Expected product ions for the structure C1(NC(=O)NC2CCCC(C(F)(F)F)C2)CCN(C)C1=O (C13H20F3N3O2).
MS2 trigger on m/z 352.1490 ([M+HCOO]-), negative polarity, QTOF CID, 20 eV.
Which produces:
# WEAK [<5%]
227.0937,244.0081
# MEDIUM [5-30%]
212.0808,243.0595,312.1370,352.1447
# STRONG [>30%]
286.1396,306.1425
